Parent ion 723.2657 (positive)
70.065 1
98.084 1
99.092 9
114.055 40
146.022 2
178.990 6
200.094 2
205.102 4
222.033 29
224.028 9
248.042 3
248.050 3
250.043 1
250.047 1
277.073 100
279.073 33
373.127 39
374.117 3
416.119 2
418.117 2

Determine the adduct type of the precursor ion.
[2M+Na]+
Formula:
C19H18N4O3
Key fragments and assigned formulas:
373.127 C19H18N4NaO3+
Annotated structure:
CCCNC(=O)c1ccccc1NC(=O)c1cc(-c2ccncc2)on1
Which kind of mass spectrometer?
Bruker timsTOF Pro 2
CE:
60 eV
Collision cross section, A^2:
270.1
